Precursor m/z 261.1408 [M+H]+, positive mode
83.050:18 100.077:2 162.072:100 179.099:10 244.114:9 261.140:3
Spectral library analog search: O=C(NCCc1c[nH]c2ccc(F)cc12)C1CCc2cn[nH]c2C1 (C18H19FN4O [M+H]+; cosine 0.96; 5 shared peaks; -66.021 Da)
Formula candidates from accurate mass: C17H21Cl (+1.3 ppm), C13H22FO2P (-2.4 ppm), C15H17FN2O (+4.0 ppm); 12 CHNOPSFCl formulas within 10 ppm
What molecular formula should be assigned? C15H17FN2O
Peak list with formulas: 179.099 C10H12FN2+; 162.072 C10H9FN+; 83.050 C5H7O+
Loss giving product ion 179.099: C5H6O
What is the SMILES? CC1CC1C(=O)NCCc1c[nH]c2cc(F)ccc12
Which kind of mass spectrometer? Bruker timsTOF Pro 2
CE: 20 eV
